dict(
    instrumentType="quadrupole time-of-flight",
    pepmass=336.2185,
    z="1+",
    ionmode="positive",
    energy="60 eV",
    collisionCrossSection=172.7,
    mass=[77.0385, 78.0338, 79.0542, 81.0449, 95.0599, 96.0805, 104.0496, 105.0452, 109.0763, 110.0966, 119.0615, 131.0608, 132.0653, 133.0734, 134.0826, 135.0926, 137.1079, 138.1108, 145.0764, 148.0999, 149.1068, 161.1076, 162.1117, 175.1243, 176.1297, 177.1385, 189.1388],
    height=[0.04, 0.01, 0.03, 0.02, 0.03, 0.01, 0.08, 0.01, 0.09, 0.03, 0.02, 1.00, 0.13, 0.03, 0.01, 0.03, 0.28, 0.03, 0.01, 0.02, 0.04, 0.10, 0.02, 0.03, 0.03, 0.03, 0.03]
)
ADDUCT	[M+H]+
FORMULA	C20H25N5
NAME	2-[1-({imidazo[1,2-a]pyridin-5-yl}methyl)pyrrolidin-2-yl]-1-methyl-4,5,6,7-tetrahydro-1H-1,3-benzodiazole
SMILES	Cn1c(C2CCCN2Cc2cccc3nccn23)nc2c1CCCC2
